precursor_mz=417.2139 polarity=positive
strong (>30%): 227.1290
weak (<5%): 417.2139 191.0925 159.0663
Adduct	[M+H]+
Neutral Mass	416.2073
Formula	C22H24N8O
Smiles	Cc1cc(C)n(-c2cc(OCC3CCN(c4ncnc5cnccc45)CC3)ncn2)n1
Instrument	Orbitrap ID-X
Collision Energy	NCE 30%
